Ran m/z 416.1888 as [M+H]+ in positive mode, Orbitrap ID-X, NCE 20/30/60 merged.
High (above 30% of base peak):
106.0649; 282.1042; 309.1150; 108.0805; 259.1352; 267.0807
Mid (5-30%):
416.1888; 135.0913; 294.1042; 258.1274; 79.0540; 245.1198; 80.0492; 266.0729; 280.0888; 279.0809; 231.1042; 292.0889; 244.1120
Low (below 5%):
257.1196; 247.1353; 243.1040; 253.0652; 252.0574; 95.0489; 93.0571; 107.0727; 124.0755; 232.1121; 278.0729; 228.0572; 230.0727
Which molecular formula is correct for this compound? C26H26ClN3. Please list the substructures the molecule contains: tertiary amine, benzene ring, pyridine, aryl chloride. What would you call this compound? Rupatadine. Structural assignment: Cc1cncc(CN2CCC(=C3c4ccc(Cl)cc4CCc4cccnc43)CC2)c1.
